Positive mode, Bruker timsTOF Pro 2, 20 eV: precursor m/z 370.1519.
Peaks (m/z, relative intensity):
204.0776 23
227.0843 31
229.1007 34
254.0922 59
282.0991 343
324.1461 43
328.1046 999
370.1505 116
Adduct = [M+H]+
Neutral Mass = 369.1437
Precursor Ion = C18H20N5O4+
Fragments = 328.1046 C15H14N5O4+; 324.1461 C17H18N5O2+; 282.0991 C14H12N5O2+
Neutral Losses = C3H6 (propene) to 328.1046, CH2O2 (formic acid (or H2O + CO)) to 324.1461
Formula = C18H19N5O4
Rdbe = 12
Groups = carboxylic acid; amide; pyridine; pyrazole
Smiles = CC(C)c1noc2nc(C3CC3)cc(C(=O)Nc3cnn(CC(=O)O)c3)c12
